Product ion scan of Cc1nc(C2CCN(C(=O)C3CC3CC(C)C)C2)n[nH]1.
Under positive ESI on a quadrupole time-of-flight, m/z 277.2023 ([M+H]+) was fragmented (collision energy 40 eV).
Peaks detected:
(84.056,4) (91.055,2) (96.056,2) (97.102,5) (110.072,8)
(122.072,10) (124.087,67) (136.088,5) (151.098,13) (153.114,100)
CCS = 170.1
